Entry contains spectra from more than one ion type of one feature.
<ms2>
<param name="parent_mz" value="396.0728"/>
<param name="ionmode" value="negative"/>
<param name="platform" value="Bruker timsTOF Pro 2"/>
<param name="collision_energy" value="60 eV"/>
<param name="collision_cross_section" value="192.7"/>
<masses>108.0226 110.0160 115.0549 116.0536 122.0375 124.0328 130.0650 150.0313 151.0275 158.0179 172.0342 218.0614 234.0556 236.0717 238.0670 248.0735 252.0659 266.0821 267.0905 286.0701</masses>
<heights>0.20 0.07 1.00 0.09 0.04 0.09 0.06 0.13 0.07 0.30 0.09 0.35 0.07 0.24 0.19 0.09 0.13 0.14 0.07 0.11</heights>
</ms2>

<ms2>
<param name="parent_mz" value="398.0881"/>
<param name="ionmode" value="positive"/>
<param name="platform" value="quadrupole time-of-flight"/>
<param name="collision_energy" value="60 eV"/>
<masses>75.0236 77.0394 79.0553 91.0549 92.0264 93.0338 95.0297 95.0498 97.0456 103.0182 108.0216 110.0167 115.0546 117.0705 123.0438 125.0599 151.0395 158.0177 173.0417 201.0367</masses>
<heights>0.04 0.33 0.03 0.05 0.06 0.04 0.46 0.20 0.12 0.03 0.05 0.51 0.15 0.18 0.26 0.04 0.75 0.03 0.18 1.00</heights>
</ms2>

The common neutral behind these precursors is 397.0801 from 396.0728 as [M-H]-, 397.0808 from 398.0881 as [M+H]+.
- Neutral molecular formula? C18H17F2NO5S
- Base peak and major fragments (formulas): from the [M-H]- precursor, 238.0670 C15H9FNO-; 236.0717 C15H10NO2-; 218.0614 C15H8NO-; 158.0179 C7H4F2O2-; 115.0549 C9H7-
- Proposed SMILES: COc1ccc(C(=O)NC2CS(=O)(=O)Cc3ccccc32)cc1OC(F)F
